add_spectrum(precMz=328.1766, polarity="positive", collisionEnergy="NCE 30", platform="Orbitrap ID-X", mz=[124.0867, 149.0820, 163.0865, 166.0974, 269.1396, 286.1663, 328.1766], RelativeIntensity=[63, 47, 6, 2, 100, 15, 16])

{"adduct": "[M+H]+", "neutral_mass": "327.1695", "precursor_ion": "C17H22N5O2+", "neutral_losses": "C2H2O (ketene) to 286.1663", "formula": "C17H21N5O2", "smiles": "CCOc1ccc(NC(=NC(C)=O)Nc2nc(C)cc(C)n2)cc1"}
